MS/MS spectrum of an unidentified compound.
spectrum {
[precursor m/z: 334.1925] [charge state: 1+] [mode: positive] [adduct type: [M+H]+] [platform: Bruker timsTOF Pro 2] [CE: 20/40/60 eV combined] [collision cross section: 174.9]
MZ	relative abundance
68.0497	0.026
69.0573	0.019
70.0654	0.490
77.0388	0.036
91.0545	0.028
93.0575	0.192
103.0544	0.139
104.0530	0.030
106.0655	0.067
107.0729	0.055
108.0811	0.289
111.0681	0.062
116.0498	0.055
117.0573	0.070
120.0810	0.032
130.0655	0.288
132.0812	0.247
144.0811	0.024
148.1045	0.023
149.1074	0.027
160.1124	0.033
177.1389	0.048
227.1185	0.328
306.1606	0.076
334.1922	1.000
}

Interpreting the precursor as [M+H]+ gives M = 334.1925 - 1.0073, i.e. 333.1852 Da.
Exam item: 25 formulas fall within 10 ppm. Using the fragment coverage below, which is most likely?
C18H24FN3O2 -0.1 ppm, 95%
C21H23N3O +3.3 ppm, 98%
C11H21F2N9O +4.5 ppm, 84%
C18H27N3OS -6.8 ppm, 96%
C14H20FN9 +8.0 ppm, 81%
Candidate C21H23N3O preferred (+3.3 ppm, RDBE 12); candidates such as C18H27N3OS achieve the same coverage only with more heteroatom kinds.
The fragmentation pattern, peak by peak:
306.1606 C19H20N3O+, loss of ethylene (C2H4)
227.1185 C14H15N2O+, loss of C7H9N
132.0812 C9H10N+, loss of C12H14N2O
130.0655 C9H8N+, loss of C12H16N2O
117.0573 C8H7N+, loss of C13H17N2O
108.0811 C7H10N+, loss of C14H14N2O
103.0544 C8H7+, loss of C13H17N3O
93.0575 C6H7N+, loss of C15H17N2O
70.0654 C4H8N+, loss of C17H16N2O; pyrrolinium (proline/pyrrolidine immonium)
Conclusion: 4-(3-{3-[methyl(phenyl)amino]pyrrolidin-1-yl}-3-oxopropyl)benzonitrile, C21H23N3O, CN(c1ccccc1)C1CCN(C(=O)CCc2ccc(C#N)cc2)C1.
